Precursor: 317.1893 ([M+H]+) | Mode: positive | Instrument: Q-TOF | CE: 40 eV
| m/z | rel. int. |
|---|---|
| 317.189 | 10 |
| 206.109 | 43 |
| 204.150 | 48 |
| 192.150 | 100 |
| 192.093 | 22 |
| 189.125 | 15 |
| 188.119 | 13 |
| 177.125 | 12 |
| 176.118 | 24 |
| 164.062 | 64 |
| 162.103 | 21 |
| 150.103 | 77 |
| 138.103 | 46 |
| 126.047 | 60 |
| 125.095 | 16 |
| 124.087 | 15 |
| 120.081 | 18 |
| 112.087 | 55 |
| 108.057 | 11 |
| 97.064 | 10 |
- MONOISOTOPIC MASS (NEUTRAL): 316.1812
- What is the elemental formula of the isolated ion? C16H22FN6+
- Exercise: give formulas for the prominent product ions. 192.150 C11H18N3+, 164.062 C8H7FN3+, 150.103 C8H12N3+
- Identify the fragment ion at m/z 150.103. C8H12N3+
- What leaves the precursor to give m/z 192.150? C5H4FN3
- Composition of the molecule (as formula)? C16H21FN6
- DBE: 9
- Which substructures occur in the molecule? pyrrolidine; pyrimidine; aryl fluoride
- Give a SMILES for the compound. CC(C)c1n[nH]c(C2CN(c3cc(F)ncn3)CC2C2CC2)n1
